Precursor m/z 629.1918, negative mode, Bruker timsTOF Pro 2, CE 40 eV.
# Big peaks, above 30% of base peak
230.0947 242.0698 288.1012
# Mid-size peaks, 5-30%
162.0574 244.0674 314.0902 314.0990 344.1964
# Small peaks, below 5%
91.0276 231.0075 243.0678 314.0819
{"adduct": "[2M-H]-", "formula": "C13H18ClN3O4", "precursor_ion": "C26H35Cl2N6O8-", "rdbe": "6", "groups": "carboxylic acid; amide; pyrazole; aryl chloride", "smiles": "Cn1ncc(Cl)c1C(=O)N(CCC(=O)O)CC1CCCO1"}
